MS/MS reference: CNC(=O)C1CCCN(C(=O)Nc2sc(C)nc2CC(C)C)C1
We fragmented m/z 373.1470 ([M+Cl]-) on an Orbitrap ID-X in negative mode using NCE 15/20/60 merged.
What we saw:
[72.045] 22.4
[141.102] 36.0
[337.169] 100.0 <C16H25N4O2S->
